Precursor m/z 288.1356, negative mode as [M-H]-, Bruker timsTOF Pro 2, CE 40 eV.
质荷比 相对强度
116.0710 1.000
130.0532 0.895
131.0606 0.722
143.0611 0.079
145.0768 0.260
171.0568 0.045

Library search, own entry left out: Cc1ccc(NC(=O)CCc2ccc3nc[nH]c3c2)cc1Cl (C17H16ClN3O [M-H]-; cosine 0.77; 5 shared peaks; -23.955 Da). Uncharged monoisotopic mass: 289.1426. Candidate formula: C15H19N3O3. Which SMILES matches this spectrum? Cc1nc2ccccc2n1CC(=O)NC(C(=O)O)C(C)C.
